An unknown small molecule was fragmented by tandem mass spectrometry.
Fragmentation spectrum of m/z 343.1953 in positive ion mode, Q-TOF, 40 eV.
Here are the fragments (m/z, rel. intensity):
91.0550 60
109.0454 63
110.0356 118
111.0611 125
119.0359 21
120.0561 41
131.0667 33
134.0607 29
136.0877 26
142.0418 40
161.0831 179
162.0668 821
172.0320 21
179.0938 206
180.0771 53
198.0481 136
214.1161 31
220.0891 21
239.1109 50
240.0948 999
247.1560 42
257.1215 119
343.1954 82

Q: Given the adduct [M+H]+, what is the neutral mass? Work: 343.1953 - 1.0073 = 342.1880 Da.
We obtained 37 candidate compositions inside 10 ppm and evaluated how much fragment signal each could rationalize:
C18H28ClFN2O +1.8 ppm, 94%
C17H28FN2O2P +2.3 ppm, 97%
C16H24F2N4O2 +3.8 ppm, 100%
C19H23FN4O +7.1 ppm, 97%
Candidates C16H24F2N4O2 and C19H23FN4O explain the spectrum equally; C16H24F2N4O2 is correct (+3.8 ppm, RDBE 6).
Explained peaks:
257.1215 C11H15F2N4O+, loss of C5H10O
240.0948 C11H12F2N3O+, loss of C5H13NO
239.1109 C11H13F2N4+, loss of C5H12O2
214.1161 C10H14F2N3+, loss of C6H11NO2
198.0481 C8H6F2N3O+, loss of C8H19NO
180.0771 C8H10N3O2+, loss of C8H15F2N
131.0667 C7H9F2+, loss of C9H16N4O2
120.0561 C6H6N3+, loss of C10H19F2NO2
109.0454 C7H6F+, loss of C9H19FN4O2
Product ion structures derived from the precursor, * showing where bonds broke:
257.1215 *NC(=O)c1cnn2c1NC(C1CC1)CC2C(F)F
240.0948 *C(=O)c1cnn2c1NC(C1CC1)CC2C(F)F
214.1161 *c1cnn2c1NC(C1CC1)CC2C(F)F
198.0481 *C(=O)c1cnn2c1NC(*)CC2C(F)F
What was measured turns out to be CCC(C)(CO)NC(=O)c1cnn2c1NC(C1CC1)CC2C(F)F, i.e. C16H24F2N4O2.
